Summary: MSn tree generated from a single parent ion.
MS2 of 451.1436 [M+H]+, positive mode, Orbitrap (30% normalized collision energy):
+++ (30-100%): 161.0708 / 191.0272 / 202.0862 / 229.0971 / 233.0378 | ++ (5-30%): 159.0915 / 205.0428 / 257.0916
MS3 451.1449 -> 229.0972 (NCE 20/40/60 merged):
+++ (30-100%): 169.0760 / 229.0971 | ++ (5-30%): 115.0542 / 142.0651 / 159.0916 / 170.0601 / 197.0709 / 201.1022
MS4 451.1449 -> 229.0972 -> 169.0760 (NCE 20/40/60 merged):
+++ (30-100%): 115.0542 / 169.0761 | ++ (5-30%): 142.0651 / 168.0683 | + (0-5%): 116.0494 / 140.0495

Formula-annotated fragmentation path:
C23H23N4O4S+ -(C10H10N2O2S)-> C13H13N2O2+ -(C2H4O2)-> C11H9N2+
FORMULA	C23H22N4O4S
SMILES	COC(=O)C(Cc1c[nH]c2ccccc12)NC(=O)CSCc1nc(=O)c2ccccc2[nH]1
